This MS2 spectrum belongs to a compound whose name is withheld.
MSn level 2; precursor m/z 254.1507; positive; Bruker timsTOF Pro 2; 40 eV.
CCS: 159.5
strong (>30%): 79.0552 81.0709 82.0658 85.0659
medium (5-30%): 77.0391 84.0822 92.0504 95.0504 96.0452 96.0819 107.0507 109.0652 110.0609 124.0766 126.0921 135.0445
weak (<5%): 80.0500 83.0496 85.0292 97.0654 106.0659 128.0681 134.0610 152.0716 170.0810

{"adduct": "[M+H]+", "formula": "C12H19N3O3", "smiles": "C1(C)CN(c2nc(C(C)C)no2)CC1CC(=O)O", "name": "rac-2-[(3R,4R)-4-methyl-1-[3-(propan-2-yl)-1,2,4-oxadiazol-5-yl]pyrrolidin-3-yl]acetic acid"}
